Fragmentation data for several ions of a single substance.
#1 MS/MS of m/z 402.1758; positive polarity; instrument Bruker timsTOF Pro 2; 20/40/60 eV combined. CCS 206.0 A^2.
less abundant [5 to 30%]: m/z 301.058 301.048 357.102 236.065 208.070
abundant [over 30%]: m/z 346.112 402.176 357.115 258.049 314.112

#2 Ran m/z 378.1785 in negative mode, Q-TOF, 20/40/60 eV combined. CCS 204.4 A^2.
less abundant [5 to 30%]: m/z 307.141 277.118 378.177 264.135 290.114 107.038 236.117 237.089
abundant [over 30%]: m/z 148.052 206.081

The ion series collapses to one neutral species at 379.1866 from 402.1758 as [M+Na]+; 379.1858 from 378.1785 as [M-H]-.
Formula: C17H25N5O5
Fragments: from the [M-H]- precursor, 307.141 C14H19N4O4-; 290.114 C14H16N3O4-; 277.118 C14H17N2O4-; 264.135 C13H18N3O3-; 148.052 C7H6N3O-
Smiles: CCNC(=O)NC(=O)Cn1nc2c(cc1=O)CN(C(=O)OC(C)(C)C)CC2
